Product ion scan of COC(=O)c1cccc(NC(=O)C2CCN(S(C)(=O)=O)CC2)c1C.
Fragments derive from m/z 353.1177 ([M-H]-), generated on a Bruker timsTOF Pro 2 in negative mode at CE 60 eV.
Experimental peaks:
strong (>30%): 93.998 [CH4NO2S-] 105.059 [C7H7N-] 78.974 [HNO2S-]
medium (5-30%): 164.071 [C9H10NO2-] 132.045 [C8H6NO-] 149.048 [C8H7NO2-] 63.964 [O2S-] 104.050 [C7H6N-] 106.067 [C7H8N-] 198.115 132.049 [C5H10NOS-]
weak (<5%): 275.142 [C15H19N2O3-]
